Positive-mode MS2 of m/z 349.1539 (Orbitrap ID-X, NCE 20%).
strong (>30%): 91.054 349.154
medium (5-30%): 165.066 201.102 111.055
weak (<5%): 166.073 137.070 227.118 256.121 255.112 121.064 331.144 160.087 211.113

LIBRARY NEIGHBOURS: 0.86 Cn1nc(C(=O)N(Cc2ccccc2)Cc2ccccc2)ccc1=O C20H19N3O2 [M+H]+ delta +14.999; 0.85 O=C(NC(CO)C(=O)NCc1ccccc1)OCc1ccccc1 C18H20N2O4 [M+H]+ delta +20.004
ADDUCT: [M+H]+
FORMULA: C21H20N2O3
PRECURSOR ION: C21H21N2O3+
GROUPS: amide; benzene ring; pyridine
NAME: N-[3-(benzyloxy)-2-pyridinyl]-2-phenoxypropanamide
SMILES: CC(Oc1ccccc1)C(=O)Nc1ncccc1OCc1ccccc1
